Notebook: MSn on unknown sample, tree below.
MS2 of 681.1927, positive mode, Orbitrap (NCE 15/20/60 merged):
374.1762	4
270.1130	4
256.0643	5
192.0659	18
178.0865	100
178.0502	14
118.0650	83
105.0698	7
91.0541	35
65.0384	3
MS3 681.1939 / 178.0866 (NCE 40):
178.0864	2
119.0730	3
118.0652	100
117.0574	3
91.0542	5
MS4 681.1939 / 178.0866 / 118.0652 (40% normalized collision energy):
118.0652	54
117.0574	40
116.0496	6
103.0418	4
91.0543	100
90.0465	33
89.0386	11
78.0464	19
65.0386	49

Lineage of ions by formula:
C34H37N2O9S2+, minus C24H25NO7S2 gives C10H12NO2+, minus C2H4O2 gives C8H8N+
Adduct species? [M+H]+. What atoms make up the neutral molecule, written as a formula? C34H36N2O9S2. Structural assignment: COC(=O)CN(c1ccc(CN(c2ccc(OCc3ccc(C)cc3)c(C(=O)OC)c2)S(=O)(=O)Cc2ccccc2)cc1)S(C)(=O)=O. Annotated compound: PTP1B-IN-2.
